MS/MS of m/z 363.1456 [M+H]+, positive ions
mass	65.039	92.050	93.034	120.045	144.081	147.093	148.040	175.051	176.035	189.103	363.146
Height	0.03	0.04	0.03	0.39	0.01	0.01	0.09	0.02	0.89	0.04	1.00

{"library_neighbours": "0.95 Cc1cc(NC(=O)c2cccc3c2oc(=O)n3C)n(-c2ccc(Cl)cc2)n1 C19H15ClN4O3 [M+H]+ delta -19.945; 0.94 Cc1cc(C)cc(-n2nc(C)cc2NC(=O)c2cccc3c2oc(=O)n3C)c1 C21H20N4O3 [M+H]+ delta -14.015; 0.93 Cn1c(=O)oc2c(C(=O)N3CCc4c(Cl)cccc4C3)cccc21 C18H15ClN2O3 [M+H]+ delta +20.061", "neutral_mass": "362.1379", "formula": "C20H18N4O3", "precursor_ion": "C20H19N4O3+", "smiles": "Cc1cc(NC(=O)c2cccc3c2oc(=O)n3C)n(-c2ccccc2C)n1", "instrument": "Bruker timsTOF Pro 2", "collision_energy": "20/40/60 eV combined", "ccs": "182.3"}
